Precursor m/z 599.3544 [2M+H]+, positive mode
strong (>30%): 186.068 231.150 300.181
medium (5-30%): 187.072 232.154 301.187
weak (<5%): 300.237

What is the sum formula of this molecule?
C16H21N5O
Which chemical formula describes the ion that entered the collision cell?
C32H43N10O2+
Fragment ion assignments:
300.181 C16H22N5O+; 231.150 C14H19N2O+; 186.068 C10H8N3O+
Structure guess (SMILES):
CC1CN(C(=O)c2ccccc2Cn2cncn2)CC(C)N1
Which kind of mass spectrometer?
Bruker timsTOF Pro 2
Which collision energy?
40 eV
Collision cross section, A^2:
241.3
